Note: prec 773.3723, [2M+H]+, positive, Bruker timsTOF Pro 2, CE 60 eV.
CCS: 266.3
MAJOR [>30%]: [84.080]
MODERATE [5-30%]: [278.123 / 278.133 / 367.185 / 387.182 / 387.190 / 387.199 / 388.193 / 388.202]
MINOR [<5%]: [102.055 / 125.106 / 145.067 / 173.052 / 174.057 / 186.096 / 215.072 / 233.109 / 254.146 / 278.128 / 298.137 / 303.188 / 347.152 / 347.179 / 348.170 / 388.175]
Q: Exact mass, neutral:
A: 386.1817
Q: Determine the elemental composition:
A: C19H25F3N2O3
Q: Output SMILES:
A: CC(CC(=O)N1CCC(N(C)CC(=O)O)CC1)c1ccccc1C(F)(F)F
Q: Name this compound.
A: 2-[methyl(1-{3-[2-(trifluoromethyl)phenyl]butanoyl}piperidin-4-yl)amino]acetic acid
